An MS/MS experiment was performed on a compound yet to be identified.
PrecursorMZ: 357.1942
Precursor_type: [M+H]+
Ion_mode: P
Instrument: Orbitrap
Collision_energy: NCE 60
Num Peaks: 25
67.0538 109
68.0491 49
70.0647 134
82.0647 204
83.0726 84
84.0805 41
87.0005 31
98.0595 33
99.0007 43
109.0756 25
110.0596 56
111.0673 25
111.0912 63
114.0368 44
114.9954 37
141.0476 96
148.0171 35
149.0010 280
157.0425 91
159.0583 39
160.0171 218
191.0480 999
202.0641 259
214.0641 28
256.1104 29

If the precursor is [M+H]+, then M = 357.1942 - 1.0073 = 356.1869 Da.
23 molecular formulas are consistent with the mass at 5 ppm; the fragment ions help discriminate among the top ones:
C14H30F2N4S2 -3.0 ppm, 67%
C16H28N4O3S -3.6 ppm, 99%
C14H22F2N8O -4.3 ppm, 78%
Peak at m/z 157.0425: consistent with C6H9N2OS+ from C16H28N4O3S, impossible for C14H22F2N8O.
Formula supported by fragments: C16H28N4O3S, -3.6 ppm, RDBE 5.
With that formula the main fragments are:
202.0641 C7H12N3O2S+, loss of C9H17NO
191.0480 C6H11N2O3S+, loss of C10H18N2
160.0171 C4H6N3O2S+, loss of C12H23NO
157.0425 C6H9N2OS+, loss of C10H20N2O2
82.0647 C5H8N+, loss of C11H21N3O3S
70.0647 C4H8N+, loss of C12H21N3O3S
67.0538 C5H7+, loss of C11H22N4O3S
Substructures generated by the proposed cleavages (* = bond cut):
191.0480 *NC(=O)C1CCN(S(*)(=O)=O)CC1
82.0647 *C1CCN(*)CC1
70.0647 *NC(C)CC
It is N-(BUTAN-2-YL)-1-{[1-(PROPAN-2-YL)-1H-IMIDAZOL-4-YL]SULFONYL}PIPERIDINE-4-CARBOXAMIDE, C16H28N4O3S; SMILES string CCC(C)NC(=O)C1CCN(S(=O)(=O)c2cn(C(C)C)cn2)CC1.
